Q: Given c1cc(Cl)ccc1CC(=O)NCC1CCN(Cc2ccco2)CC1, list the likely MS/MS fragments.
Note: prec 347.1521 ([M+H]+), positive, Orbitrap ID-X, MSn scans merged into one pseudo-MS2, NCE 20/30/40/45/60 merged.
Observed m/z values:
53.039:11; 81.033:100; 96.081:4;
265.110:5; 347.152:56
